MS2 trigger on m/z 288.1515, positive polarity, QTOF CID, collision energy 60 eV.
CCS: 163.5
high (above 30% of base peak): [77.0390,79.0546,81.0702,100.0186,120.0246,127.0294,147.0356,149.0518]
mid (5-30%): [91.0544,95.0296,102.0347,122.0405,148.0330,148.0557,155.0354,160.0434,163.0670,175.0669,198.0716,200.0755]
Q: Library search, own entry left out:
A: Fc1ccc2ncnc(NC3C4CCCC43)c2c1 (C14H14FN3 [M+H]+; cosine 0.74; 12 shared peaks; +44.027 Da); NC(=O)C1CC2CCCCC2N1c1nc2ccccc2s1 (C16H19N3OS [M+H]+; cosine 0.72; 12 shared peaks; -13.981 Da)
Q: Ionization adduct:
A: [M+H]+
Q: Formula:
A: C16H18FN3O
Q: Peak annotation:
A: 149.0518 C8H6FN2+; 147.0356 C8H4FN2+; 127.0294 C8H3N2+; 120.0246 C7H3FN+; 100.0186 C7H2N+; 81.0702 C6H9+; 79.0546 C6H7+; 77.0390 C6H5+
Q: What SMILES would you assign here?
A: N#Cc1c(F)cccc1N1C(C(N)=O)CC2CCCCC21
